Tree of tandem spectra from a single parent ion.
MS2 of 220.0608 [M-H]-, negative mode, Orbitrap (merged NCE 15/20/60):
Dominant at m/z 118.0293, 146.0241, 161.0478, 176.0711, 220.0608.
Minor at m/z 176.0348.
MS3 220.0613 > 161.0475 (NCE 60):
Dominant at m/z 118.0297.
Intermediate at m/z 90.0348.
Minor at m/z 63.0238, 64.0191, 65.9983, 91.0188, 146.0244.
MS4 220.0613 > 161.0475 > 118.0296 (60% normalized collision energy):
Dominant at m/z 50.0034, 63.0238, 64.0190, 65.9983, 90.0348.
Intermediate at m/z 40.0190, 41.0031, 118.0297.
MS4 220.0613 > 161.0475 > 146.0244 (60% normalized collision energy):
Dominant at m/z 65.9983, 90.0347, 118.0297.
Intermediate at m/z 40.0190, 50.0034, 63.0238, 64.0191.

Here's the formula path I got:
C11H10NO4- -(C2H3O2)-> C9H7NO2- -(C2H3O)-> C7H4NO-
C11H10NO4- -(C2H3O2)-> C9H7NO2- -(CH3)-> C8H4NO2-
Predicted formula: C11H11NO4
Translate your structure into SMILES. COc1cc(OC)c2[nH]c(C(=O)O)cc2c1
Give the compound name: 5,7-dimethoxy-1H-indole-2-carboxylic Acid
